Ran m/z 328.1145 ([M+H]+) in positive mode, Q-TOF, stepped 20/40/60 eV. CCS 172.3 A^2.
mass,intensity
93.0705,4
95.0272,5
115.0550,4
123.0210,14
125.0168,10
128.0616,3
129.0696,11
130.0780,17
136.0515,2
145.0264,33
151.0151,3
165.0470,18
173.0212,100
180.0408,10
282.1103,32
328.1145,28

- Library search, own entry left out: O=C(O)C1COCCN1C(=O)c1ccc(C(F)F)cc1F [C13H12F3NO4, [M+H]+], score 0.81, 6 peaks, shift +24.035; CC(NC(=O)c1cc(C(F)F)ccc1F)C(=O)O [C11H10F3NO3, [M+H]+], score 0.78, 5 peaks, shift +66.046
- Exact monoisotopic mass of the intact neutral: 327.1082
- Which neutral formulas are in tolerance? C13H23ClFNO3S (+0.3 ppm), C16H16F3NO3 (-3.1 ppm), C15H22NO3PS (+4.3 ppm), C25H13N (+7.4 ppm), C17H14F5N (+7.9 ppm); 56 CHNOPSFCl formulas within 10 ppm
- Formula: C16H16F3NO3
- Give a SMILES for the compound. O=C(c1ccc(C(F)F)cc1F)N1CCC2(C(=O)O)CCCC12
